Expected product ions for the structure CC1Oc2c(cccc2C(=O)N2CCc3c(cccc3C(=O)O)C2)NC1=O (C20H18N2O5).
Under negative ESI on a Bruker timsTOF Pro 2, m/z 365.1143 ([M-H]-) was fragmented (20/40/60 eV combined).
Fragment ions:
mz = [116.0496, 134.0245, 144.0454, 160.0407, 162.0563, 249.1029, 293.1292, 303.1134, 306.0999, 321.1240, 365.1135];
intensity = [3, 2, 4, 100, 4, 8, 3, 4, 7, 23, 82];
CCS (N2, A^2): 200.1
